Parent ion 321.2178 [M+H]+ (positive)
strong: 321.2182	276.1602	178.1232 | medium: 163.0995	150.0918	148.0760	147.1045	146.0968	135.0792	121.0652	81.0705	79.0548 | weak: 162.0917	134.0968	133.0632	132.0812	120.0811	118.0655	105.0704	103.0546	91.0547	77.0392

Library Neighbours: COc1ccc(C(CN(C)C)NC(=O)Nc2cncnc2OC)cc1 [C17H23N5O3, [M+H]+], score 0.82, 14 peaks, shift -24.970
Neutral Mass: 320.2100
Formula: C18H28N2O3
Fragments: 276.1602 C16H22NO3+, 178.1232 C11H16NO+, 163.0995 C10H13NO+, 150.0918 C9H12NO+, 148.0760 C9H10NO+
Smiles: COc1ccc(C(CN(C)C)NC(=O)C2CCC(O)CC2)cc1
Name: N-[2-(dimethylamino)-1-(4-methoxyphenyl)ethyl]-4-hydroxycyclohexane-1-carboxamide
Instrument: Bruker timsTOF Pro 2
Collision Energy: stepped 20/40/60 eV
Ccs: 187.2
